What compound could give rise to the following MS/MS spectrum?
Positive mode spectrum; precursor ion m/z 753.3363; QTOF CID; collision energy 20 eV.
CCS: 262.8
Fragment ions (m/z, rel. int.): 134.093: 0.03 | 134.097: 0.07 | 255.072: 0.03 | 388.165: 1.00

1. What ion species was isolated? [2M+Na]+
2. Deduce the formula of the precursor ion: C42H46N6NaO6+
3. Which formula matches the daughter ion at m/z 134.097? C9H12N+
4. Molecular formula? C21H23N3O3
5. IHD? 12
6. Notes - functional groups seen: ester; methoxy; benzene ring; pyridine; imidazole
7. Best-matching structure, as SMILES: COc1cccc(-c2nc(C(=O)OCCCc3cccc(C)n3)c(C)[nH]2)c1
8. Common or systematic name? 3-(6-methylpyridin-2-yl)propyl 2-(3-methoxyphenyl)-5-methyl-1H-imidazole-4-carboxylate
